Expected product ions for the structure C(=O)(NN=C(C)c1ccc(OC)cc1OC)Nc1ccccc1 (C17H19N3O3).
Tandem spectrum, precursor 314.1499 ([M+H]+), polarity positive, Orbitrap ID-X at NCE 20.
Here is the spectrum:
strong (>30%): 314.150 221.092 195.113 178.086
medium (5-30%): 244.108 176.082 57.045
